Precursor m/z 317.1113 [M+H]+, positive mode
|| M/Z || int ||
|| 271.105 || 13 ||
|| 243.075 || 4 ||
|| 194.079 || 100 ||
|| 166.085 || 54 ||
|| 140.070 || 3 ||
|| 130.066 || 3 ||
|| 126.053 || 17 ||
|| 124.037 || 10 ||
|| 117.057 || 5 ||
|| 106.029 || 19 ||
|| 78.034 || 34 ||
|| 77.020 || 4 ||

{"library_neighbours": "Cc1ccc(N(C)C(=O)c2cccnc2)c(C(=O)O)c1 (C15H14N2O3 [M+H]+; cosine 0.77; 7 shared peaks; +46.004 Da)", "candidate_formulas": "C14H15F3N2O3 (+1.7 ppm), C14H21ClN2O2S (+8.8 ppm), C12H14F6N2O (+9.5 ppm); 60 CHNOPSFCl formulas within 10 ppm", "formula": "C14H15F3N2O3", "groups": "carboxylic acid, amide, pyridine, trifluoromethyl", "smiles": "O=C(O)c1ccc(C(=O)N(CCC(F)(F)F)CC2CC2)cn1", "instrument": "Bruker timsTOF Pro 2", "collision_energy": "40 eV", "ccs": "170.9"}
